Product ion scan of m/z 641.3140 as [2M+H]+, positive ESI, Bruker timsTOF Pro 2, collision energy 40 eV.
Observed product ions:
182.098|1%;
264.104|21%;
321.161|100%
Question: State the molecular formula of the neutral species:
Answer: C17H21FN2O3
Question: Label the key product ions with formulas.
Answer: 321.161 C17H22FN2O3+
Question: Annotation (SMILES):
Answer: CCN1CC(C(=O)N2CCOC(c3cccc(F)c3)C2)CC1=O
